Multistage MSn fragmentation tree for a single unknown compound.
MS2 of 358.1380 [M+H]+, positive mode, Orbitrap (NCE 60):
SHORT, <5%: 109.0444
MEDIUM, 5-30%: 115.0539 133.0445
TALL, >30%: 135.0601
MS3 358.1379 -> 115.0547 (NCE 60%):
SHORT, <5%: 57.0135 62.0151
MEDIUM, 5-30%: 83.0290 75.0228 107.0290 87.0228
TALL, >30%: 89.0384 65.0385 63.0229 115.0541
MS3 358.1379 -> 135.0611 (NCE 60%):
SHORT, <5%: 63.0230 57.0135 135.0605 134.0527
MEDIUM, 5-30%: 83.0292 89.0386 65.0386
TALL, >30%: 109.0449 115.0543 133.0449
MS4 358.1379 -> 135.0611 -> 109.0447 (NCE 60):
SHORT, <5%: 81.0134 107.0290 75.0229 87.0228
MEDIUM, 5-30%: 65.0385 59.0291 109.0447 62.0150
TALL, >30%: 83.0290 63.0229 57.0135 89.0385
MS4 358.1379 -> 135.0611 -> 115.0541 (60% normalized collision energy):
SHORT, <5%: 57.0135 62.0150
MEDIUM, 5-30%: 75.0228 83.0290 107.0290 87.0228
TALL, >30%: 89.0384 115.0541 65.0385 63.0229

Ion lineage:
C19H21FN3OS+ -(C10H14FN3OS)-> C9H7+
C19H21FN3OS+ -(C10H13N3OS)-> C9H8F+ -(C2H2)-> C7H6F+
C19H21FN3OS+ -(C10H13N3OS)-> C9H8F+ -(FH)-> C9H7+
Determine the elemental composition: C19H20FN3OS. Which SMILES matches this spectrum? O=C(N1CC2CN(c3nccs3)CC2C1)C1(c2ccc(F)cc2)CC1.
